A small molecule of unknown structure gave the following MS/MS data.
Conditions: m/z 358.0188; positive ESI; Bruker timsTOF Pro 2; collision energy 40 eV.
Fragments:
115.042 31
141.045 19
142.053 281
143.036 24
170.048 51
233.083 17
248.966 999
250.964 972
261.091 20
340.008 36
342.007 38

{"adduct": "[M+H]+", "precursor_ion": "C16H13BrN3O2+", "fragments": "248.966 C10H6BrN2O+, 170.048 C10H6N2O+, 142.053 C9H6N2+", "formula": "C16H12BrN3O2", "smiles": "c1(-n2ccc(C(=O)Nc3ccccc3O)n2)cccc(Br)c1", "name": "1-(3-bromophenyl)-N-(2-hydroxyphenyl)-1H-pyrazole-3-carboxamide"}
